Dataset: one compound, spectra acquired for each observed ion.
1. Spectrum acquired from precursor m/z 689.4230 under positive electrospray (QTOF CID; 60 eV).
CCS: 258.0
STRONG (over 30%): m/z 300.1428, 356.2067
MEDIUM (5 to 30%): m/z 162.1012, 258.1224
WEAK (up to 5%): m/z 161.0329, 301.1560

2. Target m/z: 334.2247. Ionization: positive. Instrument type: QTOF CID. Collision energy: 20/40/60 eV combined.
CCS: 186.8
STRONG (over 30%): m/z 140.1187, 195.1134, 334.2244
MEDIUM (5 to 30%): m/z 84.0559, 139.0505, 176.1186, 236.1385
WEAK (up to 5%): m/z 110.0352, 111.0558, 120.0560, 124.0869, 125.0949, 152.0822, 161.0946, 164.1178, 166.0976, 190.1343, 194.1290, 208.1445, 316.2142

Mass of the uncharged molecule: 333.2169 from 689.4230 as [2M+Na]+, 333.2174 from 334.2247 as [M+H]+.
- What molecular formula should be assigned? C17H27N5O2
- Label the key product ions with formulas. from the [2M+Na]+ precursor, 356.2067 C17H27N5NaO2+, 300.1428 C13H19N5NaO2+, 162.1012 C7H13N3Na+
- Proposed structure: CC(C)(C)c1cc(NC(=O)CCCc2nc(C(C)(C)C)no2)[nH]n1
